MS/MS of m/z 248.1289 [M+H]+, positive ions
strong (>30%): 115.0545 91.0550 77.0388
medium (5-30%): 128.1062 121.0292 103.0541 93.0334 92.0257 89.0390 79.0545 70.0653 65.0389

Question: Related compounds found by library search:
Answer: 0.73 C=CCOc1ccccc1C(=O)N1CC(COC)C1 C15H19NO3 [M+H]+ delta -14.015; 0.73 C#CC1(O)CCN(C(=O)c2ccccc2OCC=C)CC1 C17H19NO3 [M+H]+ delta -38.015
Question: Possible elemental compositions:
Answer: C11H18FNO4 (-1.5 ppm), C14H17NO3 (+3.2 ppm), C9H18ClN5O (+6.6 ppm), C8H18N5O2P (+7.3 ppm); 9 CHNOPSFCl formulas within 10 ppm
Question: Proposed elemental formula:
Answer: C14H17NO3
Question: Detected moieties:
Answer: amide, methoxy, benzene ring
Question: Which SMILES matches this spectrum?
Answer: COC1CN(C(=O)c2ccccc2OC2CC2)C1
Question: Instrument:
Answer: Bruker timsTOF Pro 2
Question: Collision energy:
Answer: 60 eV
Question: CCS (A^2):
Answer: 153.2
